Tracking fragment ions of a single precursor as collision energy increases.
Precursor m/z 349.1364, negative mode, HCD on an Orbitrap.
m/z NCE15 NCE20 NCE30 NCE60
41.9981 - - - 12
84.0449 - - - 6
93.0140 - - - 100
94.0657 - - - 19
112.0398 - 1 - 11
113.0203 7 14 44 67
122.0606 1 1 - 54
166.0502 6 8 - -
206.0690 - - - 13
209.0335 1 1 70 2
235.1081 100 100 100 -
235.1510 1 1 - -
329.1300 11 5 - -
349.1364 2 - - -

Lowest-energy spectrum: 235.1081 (C12H15N2O3-) on top. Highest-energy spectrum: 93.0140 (C6H2F-) on top.
Adduct: [M-H]-
Fragments: 329.1300 C18H18FN2O3-; 235.1081 C12H15N2O3-; 206.0690 C10H10N2O3-; 122.0606 C7H8NO-; 113.0203 C6H3F2-; 112.0398 C5H6NO2-; 94.0657 C6H8N-; 93.0140 C6H2F-
Formula: C18H20F2N2O3
Smiles: CCc1cc(C(=O)NC(CC)C(O)c2c(F)cccc2F)cc(=O)[nH]1
